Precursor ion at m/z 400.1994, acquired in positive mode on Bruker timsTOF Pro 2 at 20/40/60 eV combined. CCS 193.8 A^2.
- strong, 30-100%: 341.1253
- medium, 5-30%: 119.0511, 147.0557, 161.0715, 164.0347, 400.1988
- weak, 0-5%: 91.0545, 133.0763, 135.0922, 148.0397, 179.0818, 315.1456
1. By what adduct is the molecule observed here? [M+H]+
2. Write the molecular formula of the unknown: C20H25N5O4
3. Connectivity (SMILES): c1(C)cccc(C(=O)NCC2CCn3ncc(C(=O)NC(C)C)c3C2)c1[N+](=O)[O-]
